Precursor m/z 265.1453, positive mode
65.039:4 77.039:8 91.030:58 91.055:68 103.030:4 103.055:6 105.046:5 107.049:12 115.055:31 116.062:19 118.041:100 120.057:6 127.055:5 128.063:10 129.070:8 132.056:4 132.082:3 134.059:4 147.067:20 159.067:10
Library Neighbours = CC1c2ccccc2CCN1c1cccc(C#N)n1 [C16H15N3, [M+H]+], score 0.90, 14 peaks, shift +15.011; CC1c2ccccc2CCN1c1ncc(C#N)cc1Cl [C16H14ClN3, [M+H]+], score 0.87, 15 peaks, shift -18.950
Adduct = [M+H]+
Formula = C16H16N4
Fragments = 118.041 C6H4N3+; 91.055 C7H7+; 91.030 C5H3N2+
Groups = nitrile; benzene ring; pyridine
Name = 2-amino-6-(1-methyl-1,2,3,4-tetrahydroisoquinolin-2-yl)pyridine-3-carbonitrile
Smiles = CC1c2ccccc2CCN1c1ccc(C#N)c(N)n1
Instrument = Bruker timsTOF Pro 2
Collision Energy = 60 eV
Ccs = 167.2
